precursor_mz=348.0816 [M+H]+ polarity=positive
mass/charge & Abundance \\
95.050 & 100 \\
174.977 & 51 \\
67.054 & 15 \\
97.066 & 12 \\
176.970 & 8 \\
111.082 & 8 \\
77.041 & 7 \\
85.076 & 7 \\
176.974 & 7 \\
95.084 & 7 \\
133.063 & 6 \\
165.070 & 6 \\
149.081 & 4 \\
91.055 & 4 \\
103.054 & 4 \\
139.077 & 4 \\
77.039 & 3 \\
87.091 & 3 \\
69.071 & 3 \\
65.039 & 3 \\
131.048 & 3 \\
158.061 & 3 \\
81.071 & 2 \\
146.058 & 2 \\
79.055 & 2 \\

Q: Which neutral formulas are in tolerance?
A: C9H20ClFN5O2PS (-1.3 ppm), C15H16ClF2NO4 (+2.1 ppm), C13H13ClF3N5O (-5.0 ppm); 100 CHNOPSFCl formulas within 10 ppm
Q: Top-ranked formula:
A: C15H16ClF2NO4
Q: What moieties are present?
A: carboxylic acid, amide, benzene ring, aryl fluoride, aryl chloride
Q: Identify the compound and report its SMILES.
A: O=C(NCC(C(=O)O)C1CCOCC1)c1ccc(F)c(Cl)c1F
Q: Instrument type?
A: Bruker timsTOF Pro 2
Q: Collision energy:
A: 40 eV
Q: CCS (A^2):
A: 174.6
